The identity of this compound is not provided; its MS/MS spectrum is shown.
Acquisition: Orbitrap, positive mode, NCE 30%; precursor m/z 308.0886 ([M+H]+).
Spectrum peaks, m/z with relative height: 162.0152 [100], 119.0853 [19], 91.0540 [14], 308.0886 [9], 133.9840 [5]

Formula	C14H17N3OS2
Smiles	CCSc1nnc(NC(=O)C(CC)c2ccccc2)s1
Name	N-[5-(ethylsulfanyl)-1,3,4-thiadiazol-2-yl]-2-phenylbutanamide
